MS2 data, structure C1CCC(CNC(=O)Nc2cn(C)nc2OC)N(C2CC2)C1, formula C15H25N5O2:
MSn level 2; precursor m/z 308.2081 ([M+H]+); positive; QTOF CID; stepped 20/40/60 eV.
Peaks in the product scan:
79.055|8[C6H7+] 81.070|11[C6H9+] 98.098|15[C6H12N+] 138.129|32[C9H16N+] 154.062|9[C6H8N3O2+] 155.155|66[C9H19N2+] 181.135|23[C10H17N2O+] 308.209|100[C15H26N5O2+]
